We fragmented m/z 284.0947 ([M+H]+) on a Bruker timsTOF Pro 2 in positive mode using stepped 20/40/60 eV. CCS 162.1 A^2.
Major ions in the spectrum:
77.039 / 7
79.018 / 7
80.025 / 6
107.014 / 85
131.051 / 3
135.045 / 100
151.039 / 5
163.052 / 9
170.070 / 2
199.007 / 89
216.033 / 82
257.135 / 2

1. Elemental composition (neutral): C13H17NO4S
2. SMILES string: O=S(=O)(NC1CCCC1)c1ccc2c(c1)OCCO2
3. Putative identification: N-cyclopentyl-2,3-dihydro-1,4-benzodioxine-6-sulfonamide
